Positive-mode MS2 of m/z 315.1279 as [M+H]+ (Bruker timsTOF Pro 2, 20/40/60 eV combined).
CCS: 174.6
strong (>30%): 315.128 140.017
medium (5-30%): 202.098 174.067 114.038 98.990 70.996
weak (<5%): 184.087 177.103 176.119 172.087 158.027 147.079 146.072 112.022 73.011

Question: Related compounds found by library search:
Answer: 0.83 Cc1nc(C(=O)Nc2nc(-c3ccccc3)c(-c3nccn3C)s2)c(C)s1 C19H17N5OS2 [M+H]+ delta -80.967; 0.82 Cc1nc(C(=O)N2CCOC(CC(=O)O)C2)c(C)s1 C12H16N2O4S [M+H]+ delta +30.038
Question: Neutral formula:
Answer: C16H18N4OS
Question: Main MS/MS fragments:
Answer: 202.098 C11H12N3O+; 184.087 C11H10N3+; 176.119 C10H14N3+; 174.067 C9H8N3O+; 140.017 C6H6NOS+; 114.038 C5H8NS+
Question: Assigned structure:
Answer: CCn1c(NC(=O)c2nc(C)sc2C)nc2cc(C)ccc21
